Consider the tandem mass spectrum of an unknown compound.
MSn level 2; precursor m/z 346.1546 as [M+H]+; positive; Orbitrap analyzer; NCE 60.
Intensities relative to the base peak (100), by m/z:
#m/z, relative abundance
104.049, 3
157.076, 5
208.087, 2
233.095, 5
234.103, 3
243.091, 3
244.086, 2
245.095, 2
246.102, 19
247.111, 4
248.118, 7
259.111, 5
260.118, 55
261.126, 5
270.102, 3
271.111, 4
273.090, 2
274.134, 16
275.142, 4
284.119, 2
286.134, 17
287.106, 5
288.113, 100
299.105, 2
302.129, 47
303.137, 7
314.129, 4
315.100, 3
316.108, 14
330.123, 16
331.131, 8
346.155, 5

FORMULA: C21H19N3O2
SMILES: CCc1c(-c2ccccc2)nc(N)c(C#N)c1-c1ccc(O)c(OC)c1
